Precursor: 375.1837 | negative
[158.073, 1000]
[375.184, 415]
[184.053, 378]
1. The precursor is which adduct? [M-H]-
2. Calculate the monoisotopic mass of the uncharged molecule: 376.1899
3. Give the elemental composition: C22H24N4O2
4. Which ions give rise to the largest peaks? 184.053 C10H6N3O-, 158.073 C9H8N3-
5. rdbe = 13
6. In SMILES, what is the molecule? O=C(Cc1ccc(-n2cnnc2)cc1)N1CCOC(CCc2ccccc2)C1
7. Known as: 1-[2-(2-phenylethyl)morpholin-4-yl]-2-[4-(4H-1,2,4-triazol-4-yl)phenyl]ethan-1-one
8. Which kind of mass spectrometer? Bruker timsTOF Pro 2
9. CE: 20 eV
10. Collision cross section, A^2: 219.9
